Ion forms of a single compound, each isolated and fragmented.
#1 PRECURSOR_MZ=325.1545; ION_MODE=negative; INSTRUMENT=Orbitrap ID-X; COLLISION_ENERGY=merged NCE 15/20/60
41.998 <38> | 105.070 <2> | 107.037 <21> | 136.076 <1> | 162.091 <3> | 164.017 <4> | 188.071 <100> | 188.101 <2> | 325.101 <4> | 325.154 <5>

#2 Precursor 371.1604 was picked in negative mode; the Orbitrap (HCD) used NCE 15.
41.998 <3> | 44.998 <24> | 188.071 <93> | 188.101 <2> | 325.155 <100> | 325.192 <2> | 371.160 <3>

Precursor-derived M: 326.1618 from 325.1545 as [M-H]-; 326.1622 from 371.1604 as [M+HCOO]-.
Q: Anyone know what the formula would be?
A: C19H22N2O3
Q: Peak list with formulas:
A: from the [M+HCOO]- precursor, 325.155 C19H21N2O3-, 188.071 C11H10NO2-
Q: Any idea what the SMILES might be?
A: CCOc1ccc(NC(=O)NCC2(O)Cc3ccccc3C2)cc1
